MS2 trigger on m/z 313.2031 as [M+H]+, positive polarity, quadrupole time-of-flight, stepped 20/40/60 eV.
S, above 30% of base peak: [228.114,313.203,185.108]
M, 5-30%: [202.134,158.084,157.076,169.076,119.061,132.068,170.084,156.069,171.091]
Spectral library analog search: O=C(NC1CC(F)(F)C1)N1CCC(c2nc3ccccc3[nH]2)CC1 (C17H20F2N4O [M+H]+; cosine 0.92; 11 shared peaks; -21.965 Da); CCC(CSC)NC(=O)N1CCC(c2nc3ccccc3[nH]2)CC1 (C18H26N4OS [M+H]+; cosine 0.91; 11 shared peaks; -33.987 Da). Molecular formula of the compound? C18H24N4O. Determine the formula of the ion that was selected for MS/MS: C18H25N4O+. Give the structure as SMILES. C(NC(=O)N1CCC(c2nc3ccccc3[nH]2)CC1)C1CCC1.
